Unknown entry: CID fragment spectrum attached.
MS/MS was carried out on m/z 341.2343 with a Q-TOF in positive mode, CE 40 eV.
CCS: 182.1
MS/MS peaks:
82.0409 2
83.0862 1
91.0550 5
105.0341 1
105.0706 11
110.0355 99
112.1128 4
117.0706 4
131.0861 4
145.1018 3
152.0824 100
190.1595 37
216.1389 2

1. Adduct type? [M+H]+
2. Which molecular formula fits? C20H28N4O
3. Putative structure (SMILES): CCCn1nccc1NC(=O)N1CCCC(C)(c2ccccc2)CC1
4. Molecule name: 4-methyl-4-phenyl-N-(1-propyl-1H-pyrazol-5-yl)azepane-1-carboxamide
